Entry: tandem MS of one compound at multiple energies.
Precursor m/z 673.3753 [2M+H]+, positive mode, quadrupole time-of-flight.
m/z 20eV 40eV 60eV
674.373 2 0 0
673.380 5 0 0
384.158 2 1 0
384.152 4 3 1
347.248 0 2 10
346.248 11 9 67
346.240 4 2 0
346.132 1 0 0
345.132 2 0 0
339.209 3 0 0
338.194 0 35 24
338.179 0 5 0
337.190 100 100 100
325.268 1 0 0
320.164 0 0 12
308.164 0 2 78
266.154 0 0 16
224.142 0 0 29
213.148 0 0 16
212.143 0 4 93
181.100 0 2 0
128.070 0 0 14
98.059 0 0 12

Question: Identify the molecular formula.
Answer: C21H24N2O2
Question: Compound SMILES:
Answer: O=C1CCC(C(=O)N2CCC(c3cccc4ccccc34)CC2)CN1
